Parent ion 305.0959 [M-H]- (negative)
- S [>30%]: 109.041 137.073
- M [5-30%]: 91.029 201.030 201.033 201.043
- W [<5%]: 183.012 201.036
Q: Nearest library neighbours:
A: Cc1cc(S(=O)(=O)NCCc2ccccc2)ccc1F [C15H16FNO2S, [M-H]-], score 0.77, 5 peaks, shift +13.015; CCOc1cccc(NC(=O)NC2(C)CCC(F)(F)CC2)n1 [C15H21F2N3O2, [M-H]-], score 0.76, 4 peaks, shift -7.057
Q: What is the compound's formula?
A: C15H18N2O3S
Q: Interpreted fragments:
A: 137.073 C7H9N2O-; 109.041 C5H5N2O-; 91.029 C5H3N2-
Q: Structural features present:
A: amide; sulfone; benzene ring
Q: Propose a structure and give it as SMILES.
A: O=C(NCCS(=O)(=O)CCc1ccccc1)c1ccc[nH]1
Q: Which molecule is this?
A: N-[2-(2-phenylethanesulfonyl)ethyl]-1H-pyrrole-2-carboxamide
Q: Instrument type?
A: Bruker timsTOF Pro 2
Q: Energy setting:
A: stepped 20/40/60 eV
Q: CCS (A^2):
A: 177.6
